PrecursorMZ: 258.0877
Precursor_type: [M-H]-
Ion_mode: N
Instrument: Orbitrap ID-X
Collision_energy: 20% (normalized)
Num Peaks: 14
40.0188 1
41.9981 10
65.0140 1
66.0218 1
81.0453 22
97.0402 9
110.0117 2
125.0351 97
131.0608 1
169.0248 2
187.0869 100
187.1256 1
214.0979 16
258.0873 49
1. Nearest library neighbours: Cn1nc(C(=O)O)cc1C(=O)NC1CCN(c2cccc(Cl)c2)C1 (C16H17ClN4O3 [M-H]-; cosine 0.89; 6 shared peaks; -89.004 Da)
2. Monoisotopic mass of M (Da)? 259.0957
3. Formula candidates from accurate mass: C10H17ClF3NO (-0.4 ppm), C7H14N7O2P (+1.2 ppm), C13H13N3O3 (-2.8 ppm), C13H16ClF2N (+4.0 ppm); 8 CHNOPSFCl formulas within 5 ppm
4. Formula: C13H13N3O3
5. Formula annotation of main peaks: 214.0979 C12H12N3O-; 125.0351 C5H5N2O2-; 97.0402 C4H5N2O-; 81.0453 C4H5N2-; 41.9981 CNO-
6. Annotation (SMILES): Cc1ccc(NC(=O)c2cc(C(=O)O)nn2C)cc1
